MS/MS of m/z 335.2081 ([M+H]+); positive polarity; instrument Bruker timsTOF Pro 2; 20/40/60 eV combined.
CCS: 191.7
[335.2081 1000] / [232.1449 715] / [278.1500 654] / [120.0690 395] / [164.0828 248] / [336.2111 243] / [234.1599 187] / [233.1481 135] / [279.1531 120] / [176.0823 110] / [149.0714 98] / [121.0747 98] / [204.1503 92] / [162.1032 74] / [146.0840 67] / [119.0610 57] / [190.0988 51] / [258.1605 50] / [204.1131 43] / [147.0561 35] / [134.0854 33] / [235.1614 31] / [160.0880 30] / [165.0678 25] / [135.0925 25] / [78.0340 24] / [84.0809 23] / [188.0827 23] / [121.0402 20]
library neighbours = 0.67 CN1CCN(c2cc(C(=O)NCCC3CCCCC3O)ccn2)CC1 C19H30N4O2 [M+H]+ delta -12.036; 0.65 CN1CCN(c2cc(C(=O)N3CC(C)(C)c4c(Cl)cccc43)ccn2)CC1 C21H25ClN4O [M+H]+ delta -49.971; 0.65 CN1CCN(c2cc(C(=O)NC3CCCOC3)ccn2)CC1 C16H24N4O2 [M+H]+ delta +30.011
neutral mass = 334.2005
formula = C17H26N4O3
precursor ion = C17H27N4O3+
fragments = 278.1500 C14H20N3O3+; 234.1599 C13H20N3O+; 232.1449 C13H18N3O+; 164.0828 C8H10N3O+; 120.0690 C7H8N2+
rdbe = 7
smiles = CC(C)CC(NC(=O)c1ccnc(N2CCN(C)CC2)c1)C(=O)O
